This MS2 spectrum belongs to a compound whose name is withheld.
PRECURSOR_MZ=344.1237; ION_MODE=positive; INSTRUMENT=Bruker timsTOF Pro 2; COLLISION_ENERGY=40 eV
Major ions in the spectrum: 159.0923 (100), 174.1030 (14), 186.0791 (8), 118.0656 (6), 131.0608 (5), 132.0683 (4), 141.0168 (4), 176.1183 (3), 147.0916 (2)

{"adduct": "[M+H]+", "formula": "C18H18FN3OS", "smiles": "CCn1c(CNC(=O)CSc2ccc(F)cc2)nc2ccccc21", "name": "N-[(1-ethyl-1H-1,3-benzodiazol-2-yl)methyl]-2-[(4-fluorophenyl)sulfanyl]acetamide"}
